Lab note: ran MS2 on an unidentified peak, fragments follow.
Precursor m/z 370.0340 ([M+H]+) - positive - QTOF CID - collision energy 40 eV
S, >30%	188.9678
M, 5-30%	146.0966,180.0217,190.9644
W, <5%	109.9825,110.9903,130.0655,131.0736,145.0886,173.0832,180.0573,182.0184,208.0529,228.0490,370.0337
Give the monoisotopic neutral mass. 369.0260. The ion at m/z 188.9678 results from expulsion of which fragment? C10H12ClN. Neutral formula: C16H16ClNO3S2. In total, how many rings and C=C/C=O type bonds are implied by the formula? 9. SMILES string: c1(S(C)(=O)=O)cc(C(=O)N2CCCc3cc(Cl)cc(C)c32)cs1.
